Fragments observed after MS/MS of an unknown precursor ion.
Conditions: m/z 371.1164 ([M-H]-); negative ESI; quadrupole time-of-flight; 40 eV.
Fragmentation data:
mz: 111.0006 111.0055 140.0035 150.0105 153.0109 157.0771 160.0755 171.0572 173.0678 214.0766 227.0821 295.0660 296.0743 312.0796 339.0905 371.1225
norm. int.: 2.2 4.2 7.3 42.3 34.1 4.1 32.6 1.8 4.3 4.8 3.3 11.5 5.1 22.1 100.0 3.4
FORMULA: C20H21ClN2O3
SMILES: COC(CNC(=O)c1ccc2c(c1)CCN2C(C)=O)c1ccc(Cl)cc1
NAME: 1-acetyl-N-[2-(4-chlorophenyl)-2-methoxyethyl]-2,3-dihydro-1H-indole-5-carboxamide
